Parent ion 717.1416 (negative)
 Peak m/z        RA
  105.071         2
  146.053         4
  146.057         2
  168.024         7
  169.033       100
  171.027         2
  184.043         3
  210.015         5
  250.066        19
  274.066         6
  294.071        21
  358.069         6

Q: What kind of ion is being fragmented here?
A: [2M-H]-
Q: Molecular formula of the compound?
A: C14H15F2N3O4S
Q: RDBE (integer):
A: 8
Q: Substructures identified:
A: carboxylic acid; sulfonamide; benzene ring; pyrazole
Q: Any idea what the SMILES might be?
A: C(C(F)F)n1ccc(NS(=O)(=O)c2ccc(CC)c(C(=O)O)c2)n1
Q: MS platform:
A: Bruker timsTOF Pro 2
Q: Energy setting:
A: 60 eV
Q: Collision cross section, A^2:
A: 237.1
